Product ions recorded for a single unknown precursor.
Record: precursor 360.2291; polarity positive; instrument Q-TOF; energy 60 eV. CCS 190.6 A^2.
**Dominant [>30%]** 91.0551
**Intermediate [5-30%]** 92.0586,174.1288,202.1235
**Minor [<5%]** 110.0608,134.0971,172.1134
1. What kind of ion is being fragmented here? [M+H]+
2. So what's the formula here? C20H29N3O3
3. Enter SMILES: NC(=O)C1(CNC(=O)C2CCCN(Cc3ccccc3)C2)CCOCC1
